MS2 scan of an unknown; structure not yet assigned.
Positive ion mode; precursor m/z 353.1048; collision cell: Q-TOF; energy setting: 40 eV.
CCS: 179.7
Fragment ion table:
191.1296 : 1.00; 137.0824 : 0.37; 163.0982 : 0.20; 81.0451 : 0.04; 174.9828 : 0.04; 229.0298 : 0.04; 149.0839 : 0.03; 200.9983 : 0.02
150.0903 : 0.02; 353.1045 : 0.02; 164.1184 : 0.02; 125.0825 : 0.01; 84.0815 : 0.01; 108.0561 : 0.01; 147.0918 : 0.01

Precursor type [M+H]+; M(neutral) = 353.1048 - 1.0073 = 352.0975 Da.
At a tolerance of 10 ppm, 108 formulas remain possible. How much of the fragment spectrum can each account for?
C19H17N2O3P -0.4 ppm, 100%
C15H18Cl2N6 +1.5 ppm, 100%
C16H15F3N4S +1.6 ppm, 100%
C15H14F2N4O4 -2.2 ppm, 100%
C13H17ClN8S -2.9 ppm, 100%
Equal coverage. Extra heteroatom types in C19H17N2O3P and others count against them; C15H18Cl2N6 stands (+1.5 ppm, RDBE 9).
Observed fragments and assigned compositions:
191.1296 C10H15N4+, loss of C5H4Cl2N2
174.9828 C6H5Cl2N2+, loss of C9H14N4
163.0982 C8H11N4+, loss of C7H8Cl2N2
137.0824 C6H9N4+, loss of C9H10Cl2N2
81.0451 C4H5N2+, loss of C11H14Cl2N4
Structural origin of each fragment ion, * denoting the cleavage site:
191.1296 *CC1CCCN1c1cc(NC)ncn1
174.9828 *CNc1ncc(Cl)cc1Cl
137.0824 *CN(*)c1cc(NC)ncn1
81.0451 *c1cc(*)ncn1
Result: 6-(2-{[(3,5-dichloropyridin-2-yl)amino]methyl}pyrrolidin-1-yl)-N-methylpyrimidin-4-amine | C15H18Cl2N6 | n1cnc(NC)cc1N1CCCC1CNc1ncc(Cl)cc1Cl
